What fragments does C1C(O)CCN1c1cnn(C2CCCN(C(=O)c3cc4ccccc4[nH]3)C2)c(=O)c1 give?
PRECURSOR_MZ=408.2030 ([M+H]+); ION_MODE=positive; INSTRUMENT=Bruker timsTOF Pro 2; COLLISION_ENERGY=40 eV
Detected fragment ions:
peak;Peak m/z;Height
1;84.082;0.54
2;110.061;0.07
3;116.050;0.04
4;130.066;0.04
5;144.045;0.80
6;182.093;1.00
7;227.118;0.20
8;265.167;0.90
9;291.146;0.77
10;408.204;0.18
CCS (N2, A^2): 205.1
